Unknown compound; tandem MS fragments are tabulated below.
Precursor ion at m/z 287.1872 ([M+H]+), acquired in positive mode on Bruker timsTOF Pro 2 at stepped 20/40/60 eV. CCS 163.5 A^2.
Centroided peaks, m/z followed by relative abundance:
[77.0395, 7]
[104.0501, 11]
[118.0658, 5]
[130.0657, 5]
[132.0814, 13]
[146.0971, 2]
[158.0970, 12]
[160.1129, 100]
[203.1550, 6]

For [M+H]+ the neutral molecule weighs 287.1872 - 1.0073 = 286.1799.
Neutral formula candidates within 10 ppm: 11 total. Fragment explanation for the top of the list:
C16H22N4O +2.0 ppm, 96%
C14H27N2O2P -3.8 ppm, 4%
C9H19FN10 +7.4 ppm, 92%
In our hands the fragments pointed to C16H22N4O: +2.0 ppm, RDBE 8.
Peak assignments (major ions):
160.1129 C11H14N+, loss of C5H9N3O
158.0970 C11H12N+, loss of C5H11N3O
132.0814 C9H10N+, loss of C7H13N3O
104.0501 C7H6N+, loss of C9H17N3O
77.0395 C6H5+, loss of C10H18N4O; phenyl
Substructure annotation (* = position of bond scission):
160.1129 *C1CCCN(c2ccccc2)C1
158.0970 *C1CCCN(c2ccccc2)C1
77.0395 *c1ccccc1
Candidate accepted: Cc1nnc(CN(C)C2CCCN(c3ccccc3)C2)o1, C16H22N4O.
